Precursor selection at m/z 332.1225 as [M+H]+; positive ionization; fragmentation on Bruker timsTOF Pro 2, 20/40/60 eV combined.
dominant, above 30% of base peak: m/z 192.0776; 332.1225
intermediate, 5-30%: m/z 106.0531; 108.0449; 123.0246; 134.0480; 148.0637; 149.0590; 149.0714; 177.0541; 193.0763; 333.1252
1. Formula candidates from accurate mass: C14H16F3N3O3 (+2.6 ppm), C11H23ClFN3O3S (+5.9 ppm), C20H14FN3O (+9.5 ppm); 59 CHNOPSFCl formulas within 10 ppm
2. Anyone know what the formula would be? C14H16F3N3O3
3. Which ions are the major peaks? 149.0714 C8H9N2O+; 134.0480 C7H6N2O+; 106.0531 C6H6N2+
4. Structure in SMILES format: COc1ccn2c(C(=O)NC(C)(C)C(O)C(F)(F)F)cnc2c1
